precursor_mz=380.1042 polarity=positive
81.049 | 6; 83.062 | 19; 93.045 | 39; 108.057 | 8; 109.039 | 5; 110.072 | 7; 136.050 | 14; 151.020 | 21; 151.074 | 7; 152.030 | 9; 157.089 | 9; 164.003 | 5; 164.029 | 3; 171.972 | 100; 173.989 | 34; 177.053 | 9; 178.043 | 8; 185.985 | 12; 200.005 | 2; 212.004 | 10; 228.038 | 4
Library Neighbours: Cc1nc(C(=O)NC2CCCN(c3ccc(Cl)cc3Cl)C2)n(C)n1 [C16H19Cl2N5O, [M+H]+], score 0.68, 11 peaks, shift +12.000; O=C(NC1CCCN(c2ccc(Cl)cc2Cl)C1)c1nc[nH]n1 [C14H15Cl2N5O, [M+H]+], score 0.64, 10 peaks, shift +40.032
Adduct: [M+H]+
Candidate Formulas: C17H19Cl2N5O (+0.7 ppm), C11H17N5O10 (-1.6 ppm), C14H23FN3O2PS2 (+4.2 ppm), C8H20ClF2N9S2 (+7.8 ppm); 137 CHNOPSFCl formulas within 10 ppm
Formula: C17H19Cl2N5O
Smiles: O=C(NCc1ccncn1)NC1CCCN(c2ccc(Cl)cc2Cl)C1
Name: 3-[1-(2,4-dichlorophenyl)piperidin-3-yl]-1-[(pyrimidin-4-yl)methyl]urea
Instrument: Bruker timsTOF Pro 2
Collision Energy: 60 eV
Ccs: 193.8
